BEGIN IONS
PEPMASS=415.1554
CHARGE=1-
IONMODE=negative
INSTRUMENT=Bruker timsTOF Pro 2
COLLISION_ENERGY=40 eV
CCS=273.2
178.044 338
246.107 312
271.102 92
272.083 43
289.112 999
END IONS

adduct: [M+HCOO]-
candidate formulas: C18H22N6OS (-1.0 ppm), C16H31ClO5S (-2.4 ppm), C17H26N2O5S (+2.6 ppm), C17H27ClN4OS (-6.0 ppm); 82 CHNOPSFCl formulas within 10 ppm
formula: C18H22N6OS
smiles: Cc1sc2ncnc(N3CCC(C(=O)NCc4c[nH]cn4)CC3)c2c1C
